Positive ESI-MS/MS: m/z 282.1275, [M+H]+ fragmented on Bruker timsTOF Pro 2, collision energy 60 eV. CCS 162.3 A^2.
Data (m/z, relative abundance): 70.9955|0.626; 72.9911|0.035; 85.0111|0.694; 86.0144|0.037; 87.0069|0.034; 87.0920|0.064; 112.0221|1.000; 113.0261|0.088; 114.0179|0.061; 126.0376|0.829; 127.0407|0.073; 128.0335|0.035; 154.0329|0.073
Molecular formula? C13H19N3O2S. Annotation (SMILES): CC(=O)N1CCN(C(=O)CCc2csc(C)n2)CC1.
